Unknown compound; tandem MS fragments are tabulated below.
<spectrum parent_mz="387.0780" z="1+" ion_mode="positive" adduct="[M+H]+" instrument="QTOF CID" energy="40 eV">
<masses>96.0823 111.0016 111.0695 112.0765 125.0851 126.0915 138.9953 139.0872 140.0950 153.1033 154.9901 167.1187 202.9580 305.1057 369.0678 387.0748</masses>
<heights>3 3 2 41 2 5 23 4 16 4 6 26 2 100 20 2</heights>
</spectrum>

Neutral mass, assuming [M+H]+: 387.0780 - 1.0073 = 386.0707 Da.
Formula: C16H19ClN2O5S, +1.0 ppm, RDBE 8 (one of 202 candidates at 10 ppm).
Breaking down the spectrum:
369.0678 C16H18ClN2O4S+, loss of water (H2O)
167.1187 C9H15N2O+, loss of C7H5ClO4S
154.9901 C7H4ClO2+, loss of C9H16N2O3S
153.1033 C8H13N2O+, loss of C8H7ClO4S
140.0950 C7H12N2O+, loss of C9H8ClO4S
139.0872 C7H11N2O+, loss of C9H9ClO4S
138.9953 C7H4ClO+, loss of C9H16N2O4S
126.0915 C7H12NO+, loss of C9H8ClNO4S
112.0765 C6H10NO+, loss of C10H10ClNO4S
Which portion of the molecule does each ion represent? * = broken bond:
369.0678 *C(=O)c1ccc(S(=O)(=O)N2CCC3(CCN(C)C3=O)CC2)cc1Cl
167.1187 *N1CCC2(CC1)CCN(C)C2=O
154.9901 *c1ccc(C(=O)O)c(Cl)c1
153.1033 *N1CCC2(CC1)CCN(*)C2=O
Identified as CN1CCC2(CCN(S(=O)(=O)c3ccc(C(=O)O)c(Cl)c3)CC2)C1=O (molecular formula C16H19ClN2O5S).
